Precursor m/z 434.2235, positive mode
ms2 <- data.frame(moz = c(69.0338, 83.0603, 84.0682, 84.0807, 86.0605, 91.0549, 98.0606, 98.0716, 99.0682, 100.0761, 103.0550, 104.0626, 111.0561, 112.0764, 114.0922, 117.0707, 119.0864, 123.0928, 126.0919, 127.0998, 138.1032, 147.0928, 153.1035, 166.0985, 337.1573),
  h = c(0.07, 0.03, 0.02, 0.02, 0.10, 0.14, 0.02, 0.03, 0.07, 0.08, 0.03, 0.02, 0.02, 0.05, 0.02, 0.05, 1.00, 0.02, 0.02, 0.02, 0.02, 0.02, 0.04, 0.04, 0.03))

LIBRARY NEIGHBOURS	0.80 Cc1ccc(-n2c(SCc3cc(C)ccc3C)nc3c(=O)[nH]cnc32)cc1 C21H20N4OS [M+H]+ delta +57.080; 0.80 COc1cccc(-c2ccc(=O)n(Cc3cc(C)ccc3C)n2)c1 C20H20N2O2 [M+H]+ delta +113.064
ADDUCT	[M+H]+
FORMULA	C21H31N5O3S
FRAGMENTS	119.0864 C9H11+, 117.0707 C9H9+, 100.0761 C5H10NO+, 86.0605 C4H8NO+, 69.0338 C4H5O+
RDBE	9
SMILES	C1CN(S(=O)(=O)c2c(C)cc(C)cc2C)CCN1C(=O)CC(C)n1nc(C)nc1C
INSTRUMENT	Bruker timsTOF Pro 2
COLLISION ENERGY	60 eV
CCS	194.8
